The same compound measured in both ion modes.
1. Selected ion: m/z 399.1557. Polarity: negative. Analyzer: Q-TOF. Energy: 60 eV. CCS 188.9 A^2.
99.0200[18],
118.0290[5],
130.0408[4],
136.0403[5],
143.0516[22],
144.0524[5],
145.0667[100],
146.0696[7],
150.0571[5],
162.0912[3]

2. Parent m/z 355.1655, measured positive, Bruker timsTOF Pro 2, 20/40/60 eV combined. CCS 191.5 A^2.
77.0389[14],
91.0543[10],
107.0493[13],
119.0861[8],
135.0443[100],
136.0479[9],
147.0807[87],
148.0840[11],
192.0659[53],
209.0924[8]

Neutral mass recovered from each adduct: 354.1575 from 399.1557 as [M+HCOO]-; 354.1582 from 355.1655 as [M+H]+.
Empirical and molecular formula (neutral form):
C20H22N2O4
Annotated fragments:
from the [M+H]+ precursor, 192.0659 C10H10NO3+; 147.0807 C10H11O+; 135.0443 C8H7O2+; 107.0493 C7H7O+; 77.0389 C6H5+
Inferred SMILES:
COc1ccccc1C(=O)NCC(=O)NC1CCCc2c(O)cccc21
What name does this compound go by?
N-(5-hydroxy-1,2,3,4-tetrahydronaphthalen-1-yl)-2-[(2-methoxyphenyl)formamido]acetamide
